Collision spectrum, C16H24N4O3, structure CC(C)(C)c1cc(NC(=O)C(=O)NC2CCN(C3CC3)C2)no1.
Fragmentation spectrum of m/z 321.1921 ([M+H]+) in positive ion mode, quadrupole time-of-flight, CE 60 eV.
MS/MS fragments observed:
medium (5–30 %) at m/z 70.0655 [C4H8N+] 79.0540 [C6H7+] 80.0500 [C5H6N+] 81.0576 [C5H7N+] 81.0701 [C6H9+] 82.0654 [C5H8N+] 91.0540 [C7H7+] 94.0654 [C6H8N+] 95.0730 [C6H9N+].
strong (> 30 %) at m/z 68.0495 [C4H6N+] 108.0811 [C7H10N+] 110.0967 [C7H12N+] 111.0559 [C5H7N2O+] 125.0712 [C6H9N2O+] 153.1024 [C8H13N2O+] 167.0822 [C8H11N2O2+].
